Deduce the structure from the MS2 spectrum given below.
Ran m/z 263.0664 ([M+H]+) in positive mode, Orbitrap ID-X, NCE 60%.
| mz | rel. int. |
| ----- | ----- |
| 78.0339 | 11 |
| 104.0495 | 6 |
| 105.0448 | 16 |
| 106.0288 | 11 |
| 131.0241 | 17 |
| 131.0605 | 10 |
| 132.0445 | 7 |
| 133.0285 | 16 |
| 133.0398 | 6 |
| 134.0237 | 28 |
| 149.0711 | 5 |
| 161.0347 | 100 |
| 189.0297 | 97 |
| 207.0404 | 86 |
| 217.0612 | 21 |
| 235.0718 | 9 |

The [M+H]+ assignment implies a neutral mass of 263.0664 - 1.0073 = 262.0591 Da.
Q: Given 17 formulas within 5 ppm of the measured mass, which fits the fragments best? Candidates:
C11H16FO2PS -0.5 ppm, 51%
C12H10N2O5 +0.6 ppm, 100%
C10H12F2N2O2S +1.4 ppm, 74%
C7H11ClN6O3 +3.8 ppm, 51%
Scoring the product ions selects C12H10N2O5 (mass error +0.6 ppm, RDBE 9).
Working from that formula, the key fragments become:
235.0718 C11H11N2O4+, loss of carbon monoxide (CO)
217.0612 C11H9N2O3+, loss of formic acid (or H2O + CO) (CH2O2)
207.0404 C9H7N2O4+, loss of C3H4O
189.0297 C9H5N2O3+, loss of C3H6O2 (methyl acetate or propionic acid)
161.0347 C8H5N2O2+, loss of C4H6O3
Substructures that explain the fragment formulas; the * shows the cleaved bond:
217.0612 *c1nn(CC)c2cc3c(cc2c1=O)OCO3
189.0297 *c1nn(*)c2cc3c(cc2c1=O)OCO3
We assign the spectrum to cinoxacin, formula C12H10N2O5, SMILES c12cc3c(cc1n(CC)nc(C(=O)O)c2=O)OCO3.
